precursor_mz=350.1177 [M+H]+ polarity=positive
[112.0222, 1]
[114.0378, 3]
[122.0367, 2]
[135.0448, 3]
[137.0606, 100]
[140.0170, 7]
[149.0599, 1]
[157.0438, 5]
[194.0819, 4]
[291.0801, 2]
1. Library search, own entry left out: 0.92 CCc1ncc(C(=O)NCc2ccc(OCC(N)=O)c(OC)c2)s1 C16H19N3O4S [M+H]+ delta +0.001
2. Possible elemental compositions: C16H19N3O4S (+2.3 ppm), C17H20FN3S2 (+6.2 ppm), C15H18F3NO5 (-9.4 ppm); 87 CHNOPSFCl formulas within 10 ppm
3. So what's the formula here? C16H19N3O4S
4. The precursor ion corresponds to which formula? C16H20N3O4S+
5. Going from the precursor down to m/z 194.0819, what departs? C6H8N2OS
6. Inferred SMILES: COc1cc(CNC(=O)c2sc(C)nc2C)ccc1OCC(N)=O
7. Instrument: Bruker timsTOF Pro 2
8. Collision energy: 40 eV
9. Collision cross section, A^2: 169.4
